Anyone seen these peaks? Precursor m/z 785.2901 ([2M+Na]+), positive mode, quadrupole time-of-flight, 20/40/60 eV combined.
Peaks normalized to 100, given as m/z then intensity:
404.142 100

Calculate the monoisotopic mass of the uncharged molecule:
381.1511
Formula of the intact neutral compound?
C21H23N3O2S
Precursor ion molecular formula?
C42H46N6NaO4S2+
